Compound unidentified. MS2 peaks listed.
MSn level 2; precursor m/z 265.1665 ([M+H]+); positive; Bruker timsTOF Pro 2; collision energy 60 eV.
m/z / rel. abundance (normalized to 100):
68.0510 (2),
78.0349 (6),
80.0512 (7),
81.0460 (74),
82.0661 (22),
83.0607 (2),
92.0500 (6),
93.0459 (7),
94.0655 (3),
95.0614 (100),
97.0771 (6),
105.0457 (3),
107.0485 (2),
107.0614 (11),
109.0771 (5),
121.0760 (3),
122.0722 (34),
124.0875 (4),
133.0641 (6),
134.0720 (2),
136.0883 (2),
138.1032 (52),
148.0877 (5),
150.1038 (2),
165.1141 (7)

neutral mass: 264.1586
precursor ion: C13H21N4O2+
fragments: 122.0722 C6H8N3+; 95.0614 C5H7N2+; 82.0661 C5H8N+
formula: C13H20N4O2
smiles: CNc1nc(C)cc(C(=O)NC2CCC2COC)n1
